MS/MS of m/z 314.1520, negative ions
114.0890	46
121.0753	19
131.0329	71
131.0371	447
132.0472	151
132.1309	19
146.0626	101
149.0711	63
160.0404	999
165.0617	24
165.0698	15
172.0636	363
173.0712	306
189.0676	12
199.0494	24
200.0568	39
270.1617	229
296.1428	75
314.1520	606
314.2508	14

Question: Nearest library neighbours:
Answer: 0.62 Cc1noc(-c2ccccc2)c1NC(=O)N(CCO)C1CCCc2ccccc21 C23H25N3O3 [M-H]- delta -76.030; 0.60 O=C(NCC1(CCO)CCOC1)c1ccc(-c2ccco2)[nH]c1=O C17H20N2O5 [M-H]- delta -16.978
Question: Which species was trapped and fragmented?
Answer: [M-H]-
Question: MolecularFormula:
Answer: C17H21N3O3
Question: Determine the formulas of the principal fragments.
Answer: 270.1617 C16H20N3O-, 173.0712 C10H9N2O-, 172.0636 C10H8N2O-
Question: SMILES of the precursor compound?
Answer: Cc1noc(-c2ccccc2)c1NC(=O)N1CC(C)CC(O)C1
Question: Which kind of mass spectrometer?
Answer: Bruker timsTOF Pro 2
Question: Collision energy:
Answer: 20 eV
Question: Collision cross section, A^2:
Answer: 185.3
